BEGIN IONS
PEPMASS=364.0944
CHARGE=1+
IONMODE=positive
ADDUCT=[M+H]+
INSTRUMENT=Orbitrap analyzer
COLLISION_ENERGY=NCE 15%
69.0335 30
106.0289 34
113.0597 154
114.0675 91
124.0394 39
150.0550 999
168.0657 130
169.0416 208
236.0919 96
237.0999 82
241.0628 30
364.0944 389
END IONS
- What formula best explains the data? C18H18ClNO5
- Compound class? Benzenoids > Benzene and substituted derivatives > Phenoxyacetic acid derivatives
- Connectivity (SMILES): CC(C)(Oc1ccc(Cl)cc1)C(=O)OCCOC(=O)c1cccnc1
- State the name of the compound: Etofibrate
